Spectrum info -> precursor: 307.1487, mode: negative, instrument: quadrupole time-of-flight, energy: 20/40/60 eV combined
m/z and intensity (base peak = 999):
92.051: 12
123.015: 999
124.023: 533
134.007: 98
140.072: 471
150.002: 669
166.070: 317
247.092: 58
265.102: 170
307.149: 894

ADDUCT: [M-H]-
FORMULA: C16H24N2O2S
SMILES: CC(C)(C)C(=O)NCC(=O)Nc1ccccc1SC(C)C
